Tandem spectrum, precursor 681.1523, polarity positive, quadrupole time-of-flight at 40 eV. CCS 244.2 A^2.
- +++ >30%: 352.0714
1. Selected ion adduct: [2M+Na]+
2. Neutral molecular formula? C14H14F3N3OS
3. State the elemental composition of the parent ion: C28H28F6N6NaO2S2+
4. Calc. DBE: 8
